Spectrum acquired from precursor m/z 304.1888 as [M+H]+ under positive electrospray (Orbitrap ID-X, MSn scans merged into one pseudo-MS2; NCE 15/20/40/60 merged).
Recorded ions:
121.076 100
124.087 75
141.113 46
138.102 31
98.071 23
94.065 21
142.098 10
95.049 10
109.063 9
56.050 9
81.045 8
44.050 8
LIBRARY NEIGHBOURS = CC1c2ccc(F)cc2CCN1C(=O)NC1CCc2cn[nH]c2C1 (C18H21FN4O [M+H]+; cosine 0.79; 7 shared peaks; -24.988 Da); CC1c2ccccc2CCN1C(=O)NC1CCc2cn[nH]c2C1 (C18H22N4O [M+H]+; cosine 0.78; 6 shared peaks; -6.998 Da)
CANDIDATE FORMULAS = C16H24F3NO (+1.7 ppm), C14H21N7O (+2.5 ppm), C12H26N5O2P (-2.9 ppm), C13H26ClN5O (-3.5 ppm), C14H29N3S2 (+4.1 ppm); 7 CHNOPSFCl formulas within 5 ppm
FORMULA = C14H21N7O
FRAGMENTS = 141.113 C6H13N4+; 138.102 C7H12N3+; 124.087 C6H10N3+; 121.076 C7H9N2+; 98.071 C4H8N3+
SMILES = c1(CC)nc(C(C)NC(=O)NC2CCCc3cn[nH]c32)n[nH]1
